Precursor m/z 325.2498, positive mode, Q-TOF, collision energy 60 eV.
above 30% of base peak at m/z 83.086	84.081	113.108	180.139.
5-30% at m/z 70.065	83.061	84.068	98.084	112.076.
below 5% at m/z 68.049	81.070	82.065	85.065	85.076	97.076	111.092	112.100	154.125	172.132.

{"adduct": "[M+H]+", "formula": "C18H32N2O3", "groups": "amide; tertiary amine; piperazine", "smiles": "O=C(CC1CCCC1)N1CCN(CCOCC2CCCO2)CC1"}
